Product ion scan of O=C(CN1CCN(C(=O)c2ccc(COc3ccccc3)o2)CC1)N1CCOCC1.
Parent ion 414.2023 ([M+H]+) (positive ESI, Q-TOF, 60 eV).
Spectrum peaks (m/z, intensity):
>30%: m/z 108.021 151.063 [C8H9NO2+] 177.079 [C10H11NO2+] 206.105 [C11H14N2O2+]
5-30%: m/z 80.026 94.042 97.076 [C5H9N2+] 107.050 [C7H7O+] 115.055 117.070 122.061 [C7H8NO+] 125.071 [C6H9N2O+] 127.055 [C10H7+] 128.063 [C10H8+] 129.069 [C10H9+] 145.065 [C10H9O+] 173.060 [C11H9O2+] 201.055 [C12H9O3+]
<5%: m/z 150.055 [C8H8NO2+] 176.071 [C10H10NO2+]
CCS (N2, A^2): 201.0
